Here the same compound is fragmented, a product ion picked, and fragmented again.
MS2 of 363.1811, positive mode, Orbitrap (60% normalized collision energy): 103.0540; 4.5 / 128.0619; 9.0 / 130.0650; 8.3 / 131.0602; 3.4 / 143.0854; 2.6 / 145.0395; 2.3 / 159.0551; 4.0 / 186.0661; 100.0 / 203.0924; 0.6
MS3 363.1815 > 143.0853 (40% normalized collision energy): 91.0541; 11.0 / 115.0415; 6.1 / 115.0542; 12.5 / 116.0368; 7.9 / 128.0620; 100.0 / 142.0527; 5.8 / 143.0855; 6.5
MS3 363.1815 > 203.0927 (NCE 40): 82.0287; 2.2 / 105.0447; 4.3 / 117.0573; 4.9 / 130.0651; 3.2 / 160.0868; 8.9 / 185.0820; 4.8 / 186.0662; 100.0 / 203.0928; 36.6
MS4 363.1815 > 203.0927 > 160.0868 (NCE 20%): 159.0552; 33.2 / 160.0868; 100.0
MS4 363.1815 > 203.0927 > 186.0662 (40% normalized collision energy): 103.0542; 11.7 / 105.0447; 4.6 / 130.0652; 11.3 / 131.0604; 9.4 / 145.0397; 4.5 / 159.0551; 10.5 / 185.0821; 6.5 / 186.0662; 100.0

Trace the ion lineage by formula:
C21H23N4O2+ -(C10H12N4O2)-> C11H11+
C21H23N4O2+ -(C11H12O)-> C10H11N4O+ -(CHNO)-> C9H10N3+
C21H23N4O2+ -(C11H12O)-> C10H11N4O+ -(H3N)-> C10H8N3O+
ADDUCT: [M+H]+
FORMULA: C21H22N4O2
SMILES: Cn1cc(C(=O)NCC2(C(O)c3ccccc3)CC2)c(-c2cccnc2)n1
